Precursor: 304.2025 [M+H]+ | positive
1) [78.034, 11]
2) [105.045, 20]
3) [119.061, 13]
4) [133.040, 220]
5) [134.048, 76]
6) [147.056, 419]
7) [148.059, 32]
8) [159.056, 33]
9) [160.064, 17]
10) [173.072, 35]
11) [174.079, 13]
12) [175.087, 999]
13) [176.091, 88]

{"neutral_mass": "303.1947", "candidate_formulas": "C17H25N3O2 (+1.8 ppm), C14H26FN3O3 (-2.0 ppm), C16H30ClNO2 (-4.2 ppm); 10 CHNOPSFCl formulas within 10 ppm", "formula": "C17H25N3O2", "smiles": "CCC1(C)CN(C(=O)Nc2cnc3c(c2)CCCC3)CCO1", "instrument": "Bruker timsTOF Pro 2", "collision_energy": "60 eV", "ccs": "181.6"}
